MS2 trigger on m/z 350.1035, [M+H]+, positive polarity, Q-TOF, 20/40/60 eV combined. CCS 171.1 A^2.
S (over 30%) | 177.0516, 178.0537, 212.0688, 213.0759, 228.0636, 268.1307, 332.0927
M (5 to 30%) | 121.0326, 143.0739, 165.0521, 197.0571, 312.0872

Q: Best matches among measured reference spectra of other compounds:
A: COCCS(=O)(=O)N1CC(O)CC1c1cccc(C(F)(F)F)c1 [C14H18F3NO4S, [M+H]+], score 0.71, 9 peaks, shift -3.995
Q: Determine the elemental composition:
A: C15H18F3NO3S
Q: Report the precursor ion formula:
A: C15H19F3NO3S+
Q: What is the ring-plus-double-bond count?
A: 6
Q: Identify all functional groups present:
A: alcohol; sulfonamide; benzene ring; pyrrolidine; trifluoromethyl
Q: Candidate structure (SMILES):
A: CC1(S(=O)(=O)N2CC(O)CC2c2ccc(C(F)(F)F)cc2)CC1
